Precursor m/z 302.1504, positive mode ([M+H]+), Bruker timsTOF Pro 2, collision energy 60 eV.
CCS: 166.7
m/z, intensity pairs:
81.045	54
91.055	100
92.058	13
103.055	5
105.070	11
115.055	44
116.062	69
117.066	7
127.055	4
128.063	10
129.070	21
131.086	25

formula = C16H19N3O3
smiles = c1ccn(CC(=O)NCC(Cc2cccc(C)c2)C(=O)O)n1
